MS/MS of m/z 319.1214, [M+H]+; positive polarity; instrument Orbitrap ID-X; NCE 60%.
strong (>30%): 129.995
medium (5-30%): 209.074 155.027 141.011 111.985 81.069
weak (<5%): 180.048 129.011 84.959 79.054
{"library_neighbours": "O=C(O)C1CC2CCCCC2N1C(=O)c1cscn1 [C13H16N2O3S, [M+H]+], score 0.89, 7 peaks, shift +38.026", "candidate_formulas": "C12H16F2N4O4 (+0.5 ppm), C17H19ClN2O2 (+1.9 ppm), C15H18N4O2S (-2.9 ppm), C23H14N2 (-5.0 ppm); 30 CHNOPSFCl formulas within 5 ppm", "formula": "C15H18N4O2S", "smiles": "Cc1cnc(OCC2CCCN(C(=O)c3cscn3)C2)nc1"}
